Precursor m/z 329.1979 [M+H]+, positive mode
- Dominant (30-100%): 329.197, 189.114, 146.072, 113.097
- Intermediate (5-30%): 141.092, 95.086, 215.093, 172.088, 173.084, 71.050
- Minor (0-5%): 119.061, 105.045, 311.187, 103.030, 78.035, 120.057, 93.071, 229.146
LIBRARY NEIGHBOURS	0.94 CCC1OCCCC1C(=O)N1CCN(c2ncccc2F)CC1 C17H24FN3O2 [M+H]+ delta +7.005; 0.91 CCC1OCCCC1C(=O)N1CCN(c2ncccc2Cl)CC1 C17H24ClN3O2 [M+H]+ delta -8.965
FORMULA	C18H24N4O2
SMILES	CCC1OCCCC1C(=O)N1CCN(c2ncccc2C#N)CC1
NAME	2-[4-(2-ethyloxane-3-carbonyl)piperazin-1-yl]pyridine-3-carbonitrile
INSTRUMENT	Bruker timsTOF Pro 2
COLLISION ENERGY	20/40/60 eV combined
CCS	180.2
